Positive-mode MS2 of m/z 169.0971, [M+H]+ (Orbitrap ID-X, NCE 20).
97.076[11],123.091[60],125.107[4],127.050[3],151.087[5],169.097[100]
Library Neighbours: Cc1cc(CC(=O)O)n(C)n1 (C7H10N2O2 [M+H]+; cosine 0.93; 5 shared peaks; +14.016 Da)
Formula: C8H12N2O2
Fragments: 151.087 C8H11N2O+, 123.091 C7H11N2+, 97.076 C5H9N2+
Smiles: Cc1n[nH]c(C)c1C(C)C(=O)O
